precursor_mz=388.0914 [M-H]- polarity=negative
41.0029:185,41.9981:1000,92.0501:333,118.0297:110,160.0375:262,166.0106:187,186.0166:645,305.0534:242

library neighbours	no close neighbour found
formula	C19H14F3N3O3
groups	amide, benzene ring, trifluoromethyl
smiles	c1(C(F)(F)F)cccc(NC(=O)c2cccc(NC(=O)c3cc(C)no3)c2)c1
instrument	Orbitrap ID-X
collision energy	NCE 60%
